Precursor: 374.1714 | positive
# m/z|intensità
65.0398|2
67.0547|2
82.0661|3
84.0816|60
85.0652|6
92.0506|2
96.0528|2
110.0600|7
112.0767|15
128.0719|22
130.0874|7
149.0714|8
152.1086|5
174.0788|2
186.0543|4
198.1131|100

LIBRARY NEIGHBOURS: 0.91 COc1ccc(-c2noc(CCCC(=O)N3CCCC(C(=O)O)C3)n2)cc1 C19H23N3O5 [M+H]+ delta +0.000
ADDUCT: [M+H]+
NEUTRAL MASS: 373.1638
CANDIDATE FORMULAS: C19H29ClFNOS (-0.3 ppm), C12H23N9O3S (-0.9 ppm), C19H23N3O5 (+0.9 ppm), C12H23F4N7S (-8.2 ppm); 76 CHNOPSFCl formulas within 10 ppm
FORMULA: C19H23N3O5
FRAGMENTS: 198.1131 C10H16NO3+; 149.0714 C8H9N2O+; 128.0719 C6H10NO2+; 112.0767 C6H10NO+; 84.0816 C5H10N+
SMILES: COc1ccc(-c2noc(CCCC(=O)N3CCC(C)(C(=O)O)C3)n2)cc1
NAME: 1-{4-[3-(4-methoxyphenyl)-1,2,4-oxadiazol-5-yl]butanoyl}-3-methylpyrrolidine-3-carboxylic acid
INSTRUMENT: Bruker timsTOF Pro 2
COLLISION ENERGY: 60 eV
CCS: 191.5
